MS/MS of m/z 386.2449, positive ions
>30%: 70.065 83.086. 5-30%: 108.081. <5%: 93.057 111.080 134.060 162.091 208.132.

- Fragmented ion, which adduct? [M+H]+
- Which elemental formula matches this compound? C22H31N3O3
- Which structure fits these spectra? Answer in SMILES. CN(C(=O)CCNC(=O)C1CCCN1C(=O)C1CCCCC1)c1ccccc1
- Instrument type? Bruker timsTOF Pro 2
- Collision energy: 60 eV
- Collision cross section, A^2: 200.3
